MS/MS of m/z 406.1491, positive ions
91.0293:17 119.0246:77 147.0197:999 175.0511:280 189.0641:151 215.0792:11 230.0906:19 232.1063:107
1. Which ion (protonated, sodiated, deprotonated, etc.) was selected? [M+H]+
2. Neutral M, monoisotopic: 405.1413
3. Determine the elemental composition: C19H18F3N5O2
4. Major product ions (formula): 232.1063 C10H13F3N3+, 189.0641 C8H8F3N2+, 175.0511 C9H7N2O2+, 147.0197 C7H3N2O2+, 119.0246 C6H3N2O+
5. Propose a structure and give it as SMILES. CCc1noc2ncc(C(=O)N3CCN(c4cc(C(F)(F)F)ccn4)CC3)cc12
6. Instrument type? Bruker timsTOF Pro 2
7. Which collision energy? 40 eV
8. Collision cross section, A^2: 195.4
